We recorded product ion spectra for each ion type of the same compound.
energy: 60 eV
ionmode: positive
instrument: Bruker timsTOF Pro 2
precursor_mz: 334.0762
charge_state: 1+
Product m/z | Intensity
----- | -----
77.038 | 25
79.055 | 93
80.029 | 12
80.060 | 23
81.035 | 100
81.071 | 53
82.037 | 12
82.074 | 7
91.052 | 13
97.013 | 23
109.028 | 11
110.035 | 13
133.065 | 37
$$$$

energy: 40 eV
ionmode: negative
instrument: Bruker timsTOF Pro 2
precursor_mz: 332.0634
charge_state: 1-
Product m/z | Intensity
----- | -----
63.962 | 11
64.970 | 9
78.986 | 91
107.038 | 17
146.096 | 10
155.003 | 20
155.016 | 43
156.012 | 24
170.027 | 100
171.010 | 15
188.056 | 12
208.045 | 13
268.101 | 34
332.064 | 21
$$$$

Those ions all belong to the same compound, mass 333.0689 from 334.0762 as [M+H]+, 333.0707 from 332.0634 as [M-H]-.
Anyone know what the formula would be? C13H19NO5S2
Peak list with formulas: from the [M+H]+ precursor, 81.071 C6H9+; 81.035 C5H5O+; 79.055 C6H7+; 77.038 C6H5+
What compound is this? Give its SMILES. CS(=O)(=O)c1ccccc1S(=O)(=O)NC1CCCOCC1
